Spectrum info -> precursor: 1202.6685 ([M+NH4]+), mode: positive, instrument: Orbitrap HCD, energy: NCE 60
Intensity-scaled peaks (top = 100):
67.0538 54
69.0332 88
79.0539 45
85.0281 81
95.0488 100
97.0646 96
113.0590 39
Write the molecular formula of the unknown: C60H96O23
Substructures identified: ester, ketone, alcohol, methoxy, glycoside, steroid-type tetracycle
Translate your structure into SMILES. CC=C(C)C(=O)OC1CC2C(CC=C3CC(OC4CC(OC)C(OC5CC(OC)C(OC6OC(C)C(OC7CC(OC)C(OC8OC(CO)C(O)C(O)C8O)C(C)O7)C(OC)C6O)C(C)O5)C(C)O4)CCC32C)C2(O)CCC(C(C)=O)C12C
What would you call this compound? Hoodigoside G
